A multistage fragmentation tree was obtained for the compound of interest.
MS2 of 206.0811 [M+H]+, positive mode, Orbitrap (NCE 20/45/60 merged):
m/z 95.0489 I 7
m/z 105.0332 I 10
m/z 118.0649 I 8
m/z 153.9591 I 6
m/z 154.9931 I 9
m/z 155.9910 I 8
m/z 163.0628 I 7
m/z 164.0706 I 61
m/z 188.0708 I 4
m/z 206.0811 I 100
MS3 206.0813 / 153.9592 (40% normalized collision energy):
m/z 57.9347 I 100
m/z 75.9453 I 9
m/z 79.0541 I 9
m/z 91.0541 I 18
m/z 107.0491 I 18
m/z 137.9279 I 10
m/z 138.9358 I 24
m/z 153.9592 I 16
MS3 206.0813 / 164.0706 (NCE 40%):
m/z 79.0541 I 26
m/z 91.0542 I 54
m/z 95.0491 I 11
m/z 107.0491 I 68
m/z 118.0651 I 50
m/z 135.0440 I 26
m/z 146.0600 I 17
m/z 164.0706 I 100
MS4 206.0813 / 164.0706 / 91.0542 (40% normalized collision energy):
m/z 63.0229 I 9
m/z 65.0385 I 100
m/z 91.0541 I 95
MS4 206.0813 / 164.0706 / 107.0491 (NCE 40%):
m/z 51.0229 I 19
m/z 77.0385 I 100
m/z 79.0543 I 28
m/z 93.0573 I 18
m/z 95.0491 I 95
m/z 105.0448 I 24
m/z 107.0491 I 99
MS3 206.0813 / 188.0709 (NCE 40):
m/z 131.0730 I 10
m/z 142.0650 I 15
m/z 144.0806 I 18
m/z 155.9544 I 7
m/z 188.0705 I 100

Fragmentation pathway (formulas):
C11H12NO3+, minus C2H2O gives C9H10NO2+, minus C2H3NO2 gives C7H7+
C11H12NO3+, minus C2H2O gives C9H10NO2+, minus C2H3NO gives C7H7O+
C11H12NO3+, minus H2O gives C11H10NO2+
{"formula": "C11H11NO3", "smiles": "CN1C(=O)CCc2ccc(C(=O)O)cc21"}
